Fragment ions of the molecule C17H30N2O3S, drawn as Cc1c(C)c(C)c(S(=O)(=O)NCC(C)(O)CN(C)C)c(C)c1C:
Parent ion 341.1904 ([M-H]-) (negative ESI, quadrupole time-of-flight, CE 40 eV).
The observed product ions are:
mass/charge, INTENSITY, Annotation
63.963, 0.054, O2S-
78.973, 0.086, HNO2S-
211.081, 0.203, C11H15O2S-
226.092, 1.000, C11H16NO2S-
341.187, 0.022, 
Collision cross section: 185.9
